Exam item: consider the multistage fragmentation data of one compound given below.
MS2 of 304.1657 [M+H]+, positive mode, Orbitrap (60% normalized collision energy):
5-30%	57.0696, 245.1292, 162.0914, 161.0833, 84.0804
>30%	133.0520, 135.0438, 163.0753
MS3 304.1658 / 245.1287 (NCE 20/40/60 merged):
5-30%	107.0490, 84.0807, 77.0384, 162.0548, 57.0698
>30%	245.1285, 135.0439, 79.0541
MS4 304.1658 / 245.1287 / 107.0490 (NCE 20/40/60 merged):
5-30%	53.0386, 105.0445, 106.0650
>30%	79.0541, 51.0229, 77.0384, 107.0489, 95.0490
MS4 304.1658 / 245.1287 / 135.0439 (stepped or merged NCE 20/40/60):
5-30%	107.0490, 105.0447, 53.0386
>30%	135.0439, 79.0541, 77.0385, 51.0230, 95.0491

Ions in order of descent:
C16H22N3O3+, minus C2H5NO gives C14H17N2O2+, minus C7H10N2O gives C7H7O+
FORMULA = C16H21N3O3
SMILES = CCCCC(=O)Nc1nonc1-c1ccc(OCC)c(C)c1
